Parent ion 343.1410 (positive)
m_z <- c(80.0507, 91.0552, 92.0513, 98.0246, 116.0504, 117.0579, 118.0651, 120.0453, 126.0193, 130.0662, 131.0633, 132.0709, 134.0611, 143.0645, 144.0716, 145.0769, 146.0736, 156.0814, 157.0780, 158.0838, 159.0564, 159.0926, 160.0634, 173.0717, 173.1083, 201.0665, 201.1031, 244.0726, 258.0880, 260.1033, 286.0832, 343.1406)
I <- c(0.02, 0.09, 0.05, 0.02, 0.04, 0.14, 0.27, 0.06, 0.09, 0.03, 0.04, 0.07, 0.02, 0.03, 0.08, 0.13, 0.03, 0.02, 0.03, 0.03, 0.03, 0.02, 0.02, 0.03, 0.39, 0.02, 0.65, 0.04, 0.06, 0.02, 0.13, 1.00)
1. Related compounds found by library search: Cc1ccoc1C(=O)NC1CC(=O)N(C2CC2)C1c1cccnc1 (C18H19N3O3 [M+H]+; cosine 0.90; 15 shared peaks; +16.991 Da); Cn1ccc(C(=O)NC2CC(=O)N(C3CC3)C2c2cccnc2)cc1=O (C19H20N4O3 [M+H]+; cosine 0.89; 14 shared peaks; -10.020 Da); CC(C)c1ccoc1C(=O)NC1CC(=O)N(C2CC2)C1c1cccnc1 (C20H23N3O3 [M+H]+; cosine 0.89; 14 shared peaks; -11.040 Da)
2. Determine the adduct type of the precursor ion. [M+H]+
3. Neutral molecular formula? C17H18N4O4
4. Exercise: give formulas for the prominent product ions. 201.1031 C12H13N2O+; 173.1083 C11H13N2+; 145.0769 C9H9N2+; 118.0651 C8H8N+; 117.0579 C8H7N+
5. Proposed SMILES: COc1cc(C(=O)NC2CC(=O)N(C3CC3)C2c2cccnc2)on1
6. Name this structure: N-[(2S,3R)-1-cyclopropyl-5-oxo-2-(pyridin-3-yl)pyrrolidin-3-yl]-3-methoxy-1,2-oxazole-5-carboxamide
7. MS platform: Bruker timsTOF Pro 2
8. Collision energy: stepped 20/40/60 eV
9. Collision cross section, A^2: 189.2
